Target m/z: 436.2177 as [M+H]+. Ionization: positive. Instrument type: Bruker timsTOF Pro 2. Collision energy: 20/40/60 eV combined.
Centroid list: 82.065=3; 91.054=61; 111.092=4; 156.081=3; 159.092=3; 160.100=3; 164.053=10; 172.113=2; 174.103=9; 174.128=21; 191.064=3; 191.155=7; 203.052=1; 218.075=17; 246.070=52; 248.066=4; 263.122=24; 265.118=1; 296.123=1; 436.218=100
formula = C24H29N5OS
smiles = O=C(CSc1nncn1-c1ccc(C)c(C)c1)NC1CCN(Cc2ccccc2)CC1
